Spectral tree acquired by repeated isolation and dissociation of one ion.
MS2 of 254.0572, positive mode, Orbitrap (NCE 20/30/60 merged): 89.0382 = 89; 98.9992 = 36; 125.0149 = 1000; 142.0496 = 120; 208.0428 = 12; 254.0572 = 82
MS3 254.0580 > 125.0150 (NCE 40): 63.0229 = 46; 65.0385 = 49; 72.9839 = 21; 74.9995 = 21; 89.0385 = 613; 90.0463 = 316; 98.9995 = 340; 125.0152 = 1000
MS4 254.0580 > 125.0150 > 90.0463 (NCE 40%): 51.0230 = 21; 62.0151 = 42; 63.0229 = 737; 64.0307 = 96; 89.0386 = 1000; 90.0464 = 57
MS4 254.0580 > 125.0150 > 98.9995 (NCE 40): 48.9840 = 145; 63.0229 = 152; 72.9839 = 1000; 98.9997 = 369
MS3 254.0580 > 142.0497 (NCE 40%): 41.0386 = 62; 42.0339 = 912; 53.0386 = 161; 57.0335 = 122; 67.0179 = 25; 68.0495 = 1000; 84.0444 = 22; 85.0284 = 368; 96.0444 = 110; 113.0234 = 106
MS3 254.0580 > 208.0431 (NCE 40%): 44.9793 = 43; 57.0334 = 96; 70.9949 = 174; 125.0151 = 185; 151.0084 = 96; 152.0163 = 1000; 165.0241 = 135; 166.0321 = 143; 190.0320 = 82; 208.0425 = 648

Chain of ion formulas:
C12H13ClNO3+ -(C5H7NO3)-> C7H6Cl+ -(Cl)-> C7H6+
C12H13ClNO3+ -(C5H7NO3)-> C7H6Cl+ -(C2H2)-> C5H4Cl+
C12H13ClNO3+ -(C6H5Cl)-> C6H8NO3+
What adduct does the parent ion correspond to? [M+H]+. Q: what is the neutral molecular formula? C12H12ClNO3. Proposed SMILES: O=C(O)C1CC(=O)N(Cc2ccccc2Cl)C1.
